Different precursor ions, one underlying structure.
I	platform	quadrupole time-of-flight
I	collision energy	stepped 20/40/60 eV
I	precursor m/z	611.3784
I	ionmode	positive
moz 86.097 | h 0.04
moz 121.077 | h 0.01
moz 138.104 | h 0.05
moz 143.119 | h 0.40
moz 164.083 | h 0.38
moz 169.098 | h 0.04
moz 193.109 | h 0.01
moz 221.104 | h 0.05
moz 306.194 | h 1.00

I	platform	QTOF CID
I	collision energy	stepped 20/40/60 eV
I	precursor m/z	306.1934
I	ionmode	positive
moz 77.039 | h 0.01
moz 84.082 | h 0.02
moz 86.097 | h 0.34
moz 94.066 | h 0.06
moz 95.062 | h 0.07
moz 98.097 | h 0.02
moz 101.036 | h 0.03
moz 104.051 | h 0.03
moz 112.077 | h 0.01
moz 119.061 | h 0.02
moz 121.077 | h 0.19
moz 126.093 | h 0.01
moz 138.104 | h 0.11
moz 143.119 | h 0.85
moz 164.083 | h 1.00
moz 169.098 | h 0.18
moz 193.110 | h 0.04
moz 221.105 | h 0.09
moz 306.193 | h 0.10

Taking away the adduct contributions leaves 305.1856 from 611.3784 as [2M+H]+, 305.1861 from 306.1934 as [M+H]+.
Question: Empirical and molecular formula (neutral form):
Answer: C15H23N5O2
Question: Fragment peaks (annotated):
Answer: from the [M+H]+ precursor, 169.098 C8H13N2O2+, 164.083 C8H10N3O+, 143.119 C7H15N2O+, 121.077 C7H9N2+, 86.097 C5H12N+
Question: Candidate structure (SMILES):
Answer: O=C(NCC(=O)N1CCCCC1)NC1CCc2[nH]cnc2C1
